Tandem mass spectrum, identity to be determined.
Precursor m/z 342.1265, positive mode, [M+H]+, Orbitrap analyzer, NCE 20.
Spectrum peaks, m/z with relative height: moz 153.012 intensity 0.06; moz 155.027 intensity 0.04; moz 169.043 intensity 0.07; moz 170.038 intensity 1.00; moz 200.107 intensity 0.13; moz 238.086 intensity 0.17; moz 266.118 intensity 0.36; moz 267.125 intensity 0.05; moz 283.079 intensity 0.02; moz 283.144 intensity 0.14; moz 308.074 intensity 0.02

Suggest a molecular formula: C18H19N3O2S. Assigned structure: CCOc1ccc2ccccc2c1C1NC(=S)NC(C)=C1C(N)=O.
